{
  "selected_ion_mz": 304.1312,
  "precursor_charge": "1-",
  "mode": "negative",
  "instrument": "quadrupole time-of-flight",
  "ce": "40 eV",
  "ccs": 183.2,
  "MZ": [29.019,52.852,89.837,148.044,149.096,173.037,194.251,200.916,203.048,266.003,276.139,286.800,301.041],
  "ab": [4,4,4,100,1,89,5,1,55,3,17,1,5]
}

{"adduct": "[M-H]-", "neutral_mass": "305.1376", "candidate_formulas": "C16H15N7 (-1.4 ppm), C15H25ClFNS (+1.5 ppm), C18H18F3N (-2.2 ppm), C15H19N3O4 (+3.0 ppm), C12H23N3O4S (-8.0 ppm); 27 CHNOPSFCl formulas within 10 ppm", "formula": "C15H19N3O4", "smiles": "CC(C)(C)NC(=O)CNC(=O)c1ccc2c(c1)NC(=O)CO2"}
